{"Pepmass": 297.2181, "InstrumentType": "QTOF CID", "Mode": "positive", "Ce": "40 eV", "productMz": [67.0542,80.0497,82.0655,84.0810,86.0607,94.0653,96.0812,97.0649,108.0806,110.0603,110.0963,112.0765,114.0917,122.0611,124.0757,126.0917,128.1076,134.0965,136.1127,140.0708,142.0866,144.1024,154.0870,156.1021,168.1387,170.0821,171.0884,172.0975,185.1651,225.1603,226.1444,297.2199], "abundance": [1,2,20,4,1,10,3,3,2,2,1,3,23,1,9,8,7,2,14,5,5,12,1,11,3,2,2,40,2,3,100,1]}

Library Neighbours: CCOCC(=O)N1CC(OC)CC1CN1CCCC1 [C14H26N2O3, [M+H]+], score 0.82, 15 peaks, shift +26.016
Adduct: [M+H]+
Neutral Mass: 296.2100
Formula: C16H28N2O3
Groups: amide; methoxy; tertiary amine; pyrrolidine
Smiles: COC1CC(CN2CCCC2)N(C(=O)COCC2CC2)C1
